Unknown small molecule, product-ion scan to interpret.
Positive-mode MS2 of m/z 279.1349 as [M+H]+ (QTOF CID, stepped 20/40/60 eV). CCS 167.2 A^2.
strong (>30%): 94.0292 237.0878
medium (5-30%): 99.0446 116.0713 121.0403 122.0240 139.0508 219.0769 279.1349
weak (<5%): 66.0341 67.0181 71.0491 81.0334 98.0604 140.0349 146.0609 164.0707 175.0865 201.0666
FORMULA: C14H18N2O4
SMILES: CC(C)Oc1cccnc1C(=O)NC1CC(C(=O)O)C1
NAME: (1s,3s)-3-[3-(propan-2-yloxy)pyridine-2-amido]cyclobutane-1-carboxylic acid
